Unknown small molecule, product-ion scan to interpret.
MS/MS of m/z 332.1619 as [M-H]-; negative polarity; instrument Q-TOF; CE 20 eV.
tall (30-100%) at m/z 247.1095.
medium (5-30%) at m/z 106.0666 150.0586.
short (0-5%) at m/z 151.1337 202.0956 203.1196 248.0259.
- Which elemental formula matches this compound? C17H23N3O4
- Propose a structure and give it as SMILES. Cc1cc(NC(=O)C2CCCN2C(=O)NC(C)C)ccc1C(=O)O
